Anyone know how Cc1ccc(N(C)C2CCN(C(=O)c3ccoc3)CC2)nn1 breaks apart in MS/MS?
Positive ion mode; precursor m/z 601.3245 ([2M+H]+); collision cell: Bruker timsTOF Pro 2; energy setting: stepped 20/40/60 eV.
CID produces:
strong (>30%): 301.167 [C16H21N4O2+]
medium (5-30%): 95.013 [C5H3O2+] 178.086 [C10H12NO2+]
weak (<5%): 124.040 [C6H6NO2+] 124.087 [C6H10N3+] 221.084
CCS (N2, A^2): 228.9
